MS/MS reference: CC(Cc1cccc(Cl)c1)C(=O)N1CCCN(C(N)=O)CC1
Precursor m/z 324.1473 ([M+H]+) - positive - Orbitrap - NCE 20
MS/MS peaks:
101.1073 100 C5H13N2+
125.0154 3 C7H6Cl+
127.0865 38 C6H11N2O+
144.1132 46 C6H14N3O+
153.0465 20 C9H10Cl+
238.0994 3 C13H17ClNO+
281.1419 37 C15H22ClN2O+
307.1209 66 C16H20ClN2O2+
324.1472 15 C16H23ClN3O2+
